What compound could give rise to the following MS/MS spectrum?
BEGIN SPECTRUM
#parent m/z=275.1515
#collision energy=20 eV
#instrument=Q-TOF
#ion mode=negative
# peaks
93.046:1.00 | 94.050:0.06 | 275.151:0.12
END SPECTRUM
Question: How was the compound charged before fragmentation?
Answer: [M-H]-
Question: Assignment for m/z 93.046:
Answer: C5H5N2-
Question: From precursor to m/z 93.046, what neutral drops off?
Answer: C9H14N2O2
Question: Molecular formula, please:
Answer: C14H20N4O2
Question: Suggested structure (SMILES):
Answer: O=C(NCCN1CCCCCC1=O)Nc1cccnc1
